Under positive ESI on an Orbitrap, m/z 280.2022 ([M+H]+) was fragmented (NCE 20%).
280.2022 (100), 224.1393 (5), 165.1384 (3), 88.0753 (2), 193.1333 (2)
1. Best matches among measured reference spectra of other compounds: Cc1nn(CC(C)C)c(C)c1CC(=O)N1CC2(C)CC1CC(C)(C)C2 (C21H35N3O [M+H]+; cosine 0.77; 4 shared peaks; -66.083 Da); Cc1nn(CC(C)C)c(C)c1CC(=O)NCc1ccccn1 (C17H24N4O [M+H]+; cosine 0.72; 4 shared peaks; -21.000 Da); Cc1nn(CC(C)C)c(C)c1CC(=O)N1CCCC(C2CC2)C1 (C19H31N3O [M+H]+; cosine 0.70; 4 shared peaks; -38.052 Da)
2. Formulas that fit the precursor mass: C15H25N3O2 (+0.9 ppm), C8H25N9S (-1.6 ppm), C12H26FN3O3 (-3.2 ppm), C10H26ClN7 (+3.9 ppm)
3. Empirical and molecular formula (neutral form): C15H25N3O2
4. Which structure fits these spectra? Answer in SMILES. Cc1nn(CC(C)C)c(C)c1CC(=O)N1CC(C)(O)C1
